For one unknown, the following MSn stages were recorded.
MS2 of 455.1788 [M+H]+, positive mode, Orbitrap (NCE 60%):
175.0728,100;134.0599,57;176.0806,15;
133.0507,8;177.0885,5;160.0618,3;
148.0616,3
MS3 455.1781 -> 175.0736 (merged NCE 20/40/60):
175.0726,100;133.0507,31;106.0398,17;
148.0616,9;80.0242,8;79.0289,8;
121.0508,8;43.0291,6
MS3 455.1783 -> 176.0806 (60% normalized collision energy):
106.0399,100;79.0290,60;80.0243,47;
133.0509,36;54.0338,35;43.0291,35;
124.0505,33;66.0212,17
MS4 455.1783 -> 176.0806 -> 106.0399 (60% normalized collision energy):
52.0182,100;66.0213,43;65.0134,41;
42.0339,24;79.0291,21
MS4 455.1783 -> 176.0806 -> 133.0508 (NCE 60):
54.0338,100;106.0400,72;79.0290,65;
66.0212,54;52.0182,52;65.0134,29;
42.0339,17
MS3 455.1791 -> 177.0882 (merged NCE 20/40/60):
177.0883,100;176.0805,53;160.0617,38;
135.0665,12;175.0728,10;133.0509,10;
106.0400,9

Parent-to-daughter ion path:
C20H23N8O5+ -(C13H16N2O5)-> C7H7N6+
C20H23N8O5+ -(C13H15N2O5)-> C7H8N6+ -(CH3N2)-> C6H5N4+
C20H23N8O5+ -(C13H14N2O5)-> C7H9N6+
{"formula": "C20H22N8O5", "name": "methotrexate", "smiles": "CN(Cc1cnc2nc(N)nc(N)c2n1)c1ccc(C(=O)NC(CCC(=O)O)C(=O)O)cc1"}
